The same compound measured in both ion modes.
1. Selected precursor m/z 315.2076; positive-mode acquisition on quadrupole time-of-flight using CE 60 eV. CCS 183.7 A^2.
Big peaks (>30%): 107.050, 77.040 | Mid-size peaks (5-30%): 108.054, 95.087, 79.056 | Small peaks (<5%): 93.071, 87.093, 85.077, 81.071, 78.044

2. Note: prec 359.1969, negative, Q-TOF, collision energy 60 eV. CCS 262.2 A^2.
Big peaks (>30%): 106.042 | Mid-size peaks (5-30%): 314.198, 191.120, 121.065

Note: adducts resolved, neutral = 314.2003 from 315.2076 as [M+H]+, 314.1987 from 359.1969 as [M+HCOO]-.
What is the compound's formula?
C19H26N2O2
Main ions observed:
from the [M+H]+ precursor, 107.050 C7H7O+; 95.087 C7H11+; 79.056 C6H7+; 77.040 C6H5+
Structure, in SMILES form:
C(C(=O)N1CCN(Cc2cccc(O)c2)CC1)C1=CCCCC1
